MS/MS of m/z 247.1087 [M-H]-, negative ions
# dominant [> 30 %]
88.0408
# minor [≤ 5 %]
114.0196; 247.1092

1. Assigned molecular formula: C13H16N2O3
2. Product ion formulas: 88.0408 C3H6NO2-
3. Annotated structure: O=C(O)CCNC(=O)NC1Cc2ccccc2C1
4. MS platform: Bruker timsTOF Pro 2
5. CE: 20/40/60 eV combined
6. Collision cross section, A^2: 162.3
